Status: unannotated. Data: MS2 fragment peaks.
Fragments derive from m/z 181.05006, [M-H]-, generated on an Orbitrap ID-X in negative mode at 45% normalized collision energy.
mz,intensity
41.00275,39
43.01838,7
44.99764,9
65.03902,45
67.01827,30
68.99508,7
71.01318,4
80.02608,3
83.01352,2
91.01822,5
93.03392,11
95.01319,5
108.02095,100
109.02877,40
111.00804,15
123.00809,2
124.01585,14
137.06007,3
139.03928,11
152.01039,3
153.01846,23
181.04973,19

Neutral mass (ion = [M-H]-): 181.05006 + 1.0073 = 182.0573 Da.
Of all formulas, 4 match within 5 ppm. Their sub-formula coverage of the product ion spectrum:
C4H11ClN4O2 +1.6 ppm, 16%
C7H12F2OS -2.0 ppm, 51%
C9H10O4 -3.1 ppm, 98%
C10H11FS +4.3 ppm, 12%
Fragment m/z 108.02095 (C6H4O2-) is derivable from C9H10O4 only; C7H12F2OS lacks the atoms for it.
Most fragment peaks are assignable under C9H10O4, so it is kept (-3.1 ppm, RDBE 5).
Diagnostic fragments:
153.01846 C7H5O4-, loss of ethylene (C2H4)
139.03928 C7H7O3-, loss of C2H2O
124.01585 C6H4O3-, loss of C3H5O
109.02877 C6H5O2-, loss of C3H4O2
108.02095 C6H4O2-, loss of C3H5O2
65.03902 C5H5-, loss of C4H4O4
41.00275 C2HO-, loss of C7H8O3
Pieces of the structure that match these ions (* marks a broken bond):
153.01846 *OC(=O)c1cc(O)cc(O)c1
139.03928 *C(=O)c1cc(O)cc(O)c1
109.02877 *c1cc(O)cc(O)c1
108.02095 *c1cc(O)cc(O)c1
What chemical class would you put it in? Benzenoids / Benzene and substituted derivatives
What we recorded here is Ethyl 3,5-dihydroxybenzoate, with formula C9H10O4 and SMILES c1c(O)cc(O)cc1C(=O)OCC.
